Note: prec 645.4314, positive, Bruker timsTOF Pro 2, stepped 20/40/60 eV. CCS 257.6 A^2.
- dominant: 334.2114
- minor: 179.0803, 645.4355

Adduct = [2M+Na]+
Formula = C16H29N3O3
Smiles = CCCNC(=O)CCNC(=O)N1CCC2(O)CCCCC2C1
Name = 3-[(4a-hydroxy-decahydroisoquinoline-2-carbonyl)amino]-N-propylpropanamide
